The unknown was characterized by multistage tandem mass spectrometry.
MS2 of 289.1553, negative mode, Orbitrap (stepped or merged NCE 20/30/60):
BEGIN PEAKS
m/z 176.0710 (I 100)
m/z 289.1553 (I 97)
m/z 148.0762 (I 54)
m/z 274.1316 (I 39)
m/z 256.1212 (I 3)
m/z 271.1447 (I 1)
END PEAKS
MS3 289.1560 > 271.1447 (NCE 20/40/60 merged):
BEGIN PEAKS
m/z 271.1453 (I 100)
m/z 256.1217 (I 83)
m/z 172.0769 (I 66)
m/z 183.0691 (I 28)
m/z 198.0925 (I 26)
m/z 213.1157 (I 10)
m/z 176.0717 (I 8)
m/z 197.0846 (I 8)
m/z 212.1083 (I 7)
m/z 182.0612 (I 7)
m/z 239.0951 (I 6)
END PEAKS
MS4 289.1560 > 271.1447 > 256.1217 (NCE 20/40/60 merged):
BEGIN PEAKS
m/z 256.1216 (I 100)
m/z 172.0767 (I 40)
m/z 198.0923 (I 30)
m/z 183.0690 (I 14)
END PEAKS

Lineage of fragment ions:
C16H21N2O3- -(H2O)-> C16H19N2O2- -(CH3)-> C15H16N2O2-
- What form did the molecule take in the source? [M-H]-
- What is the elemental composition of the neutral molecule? C16H22N2O3
- Annotation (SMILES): C1CC(=O)NC(C(=O)Nc2c(C)cc(OC)c(C)c2C)C1
